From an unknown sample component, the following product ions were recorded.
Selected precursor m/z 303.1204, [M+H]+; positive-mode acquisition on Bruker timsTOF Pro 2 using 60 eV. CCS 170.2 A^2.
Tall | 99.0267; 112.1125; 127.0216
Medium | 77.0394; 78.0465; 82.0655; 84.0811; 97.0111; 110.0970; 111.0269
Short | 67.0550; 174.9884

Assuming [M+H]+, subtracting the adduct gives 303.1204 - 1.0073 = 302.1131 Da for the neutral.
formula_candidates=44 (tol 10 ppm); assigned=C13H22N2O2S2; error=+2.8 ppm; rdbe=4
Fragment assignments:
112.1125 C7H14N+, loss of C6H9NO2S2
111.0269 C6H7S+, loss of C7H16N2O2S
110.0970 C7H12N+, loss of C6H11NO2S2
99.0267 C5H7S+, loss of C8H16N2O2S
82.0655 C5H8N+, loss of C8H15NO2S2
Product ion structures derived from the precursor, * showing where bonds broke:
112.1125 *CCC1CCCNC1
111.0269 *c1cc(C)c(C)s1
110.0970 *CCC1CCCNC1
82.0655 *C1CCCNC1
Correct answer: Cc1cc(S(=O)(=O)NCCC2CCCNC2)sc1C with formula C13H22N2O2S2
